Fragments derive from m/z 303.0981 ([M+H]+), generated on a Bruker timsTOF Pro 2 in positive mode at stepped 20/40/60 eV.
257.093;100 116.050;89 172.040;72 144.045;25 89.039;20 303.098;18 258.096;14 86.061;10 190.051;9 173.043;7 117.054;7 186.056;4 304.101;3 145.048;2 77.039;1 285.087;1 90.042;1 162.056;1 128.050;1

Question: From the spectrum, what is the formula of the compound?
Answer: C15H14N2O5
Question: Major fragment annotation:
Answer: 257.093 C14H13N2O3+, 186.056 C11H8NO2+, 172.040 C10H6NO2+, 144.045 C9H6NO+, 116.050 C8H6N+, 86.061 C4H8NO+
Question: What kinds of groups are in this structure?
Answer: carboxylic acid, amide, benzene ring, morpholine
Question: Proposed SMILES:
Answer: O=C(O)C1COCCN1C(=O)c1coc(-c2ccccc2)n1
